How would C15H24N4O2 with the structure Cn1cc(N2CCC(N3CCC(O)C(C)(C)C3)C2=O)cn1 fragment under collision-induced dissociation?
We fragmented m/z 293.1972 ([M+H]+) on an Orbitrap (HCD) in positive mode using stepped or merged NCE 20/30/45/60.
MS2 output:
55.0542 6
95.0602 5
96.0807 40
108.0555 5
110.0712 19
110.0963 6
111.1042 11
112.1121 3
136.0506 5
136.0869 3
138.1277 11
156.1382 23
164.0820 15
193.1083 18
275.1868 39
293.1973 100
